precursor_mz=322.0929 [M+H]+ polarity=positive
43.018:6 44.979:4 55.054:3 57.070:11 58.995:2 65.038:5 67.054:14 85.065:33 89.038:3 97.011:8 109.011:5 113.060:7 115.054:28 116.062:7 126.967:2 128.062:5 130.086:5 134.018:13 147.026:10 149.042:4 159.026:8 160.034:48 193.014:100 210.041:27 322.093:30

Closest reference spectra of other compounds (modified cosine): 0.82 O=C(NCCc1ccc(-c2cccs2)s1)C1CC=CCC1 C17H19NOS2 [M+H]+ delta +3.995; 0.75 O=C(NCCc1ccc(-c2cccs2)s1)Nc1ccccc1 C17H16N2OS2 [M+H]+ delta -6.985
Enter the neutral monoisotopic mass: 321.0857
Possible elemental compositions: C13H15ClF3N3O (+0.2 ppm), C16H19NO2S2 (-0.3 ppm), C11H20ClN5S2 (+2.4 ppm); 33 CHNOPSFCl formulas within 5 ppm
Which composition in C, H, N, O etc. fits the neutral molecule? C16H19NO2S2
Fragment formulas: 210.041 C10H12NS2+, 193.014 C10H9S2+, 85.065 C5H9O+, 67.054 C5H7+, 57.070 C4H9+
Diagnostic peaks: 57.070 = butyl cation
Suggested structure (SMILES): O=C(NCCc1ccc(-c2ccsc2)s1)C1CCOCC1
Which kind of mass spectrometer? Orbitrap ID-X, MSn scans merged into one pseudo-MS2
Which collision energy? merged NCE 20/30/40/60
